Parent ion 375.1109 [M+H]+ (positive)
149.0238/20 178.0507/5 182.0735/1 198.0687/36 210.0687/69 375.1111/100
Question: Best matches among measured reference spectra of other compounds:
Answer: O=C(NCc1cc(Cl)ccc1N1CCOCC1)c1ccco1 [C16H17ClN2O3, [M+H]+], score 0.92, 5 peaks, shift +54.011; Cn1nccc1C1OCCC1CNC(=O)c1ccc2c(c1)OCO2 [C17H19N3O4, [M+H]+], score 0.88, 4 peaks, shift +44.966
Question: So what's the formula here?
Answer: C19H19ClN2O4
Question: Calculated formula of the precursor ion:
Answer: C19H20ClN2O4+
Question: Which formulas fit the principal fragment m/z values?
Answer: 210.0687 C11H13ClNO+; 198.0687 C10H13ClNO+; 178.0507 C9H8NO3+; 149.0238 C8H5O3+
Question: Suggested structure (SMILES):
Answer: O=C(O)c1cccc(C(=O)NCc2cc(Cl)ccc2N2CCOCC2)c1
Question: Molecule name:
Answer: 3-({[5-chloro-2-(morpholin-4-yl)phenyl]methyl}carbamoyl)benzoic acid
Question: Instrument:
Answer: Bruker timsTOF Pro 2
Question: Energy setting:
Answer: 20 eV
Question: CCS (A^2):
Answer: 189.8
